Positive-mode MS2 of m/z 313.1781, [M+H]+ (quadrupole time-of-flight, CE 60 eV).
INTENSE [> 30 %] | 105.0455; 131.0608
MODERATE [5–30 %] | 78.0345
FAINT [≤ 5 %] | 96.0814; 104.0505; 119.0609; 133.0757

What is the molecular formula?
C16H20N6O
Structure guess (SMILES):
OC1(Cn2ccnn2)CCCN(Cc2cn3ccccc3n2)C1
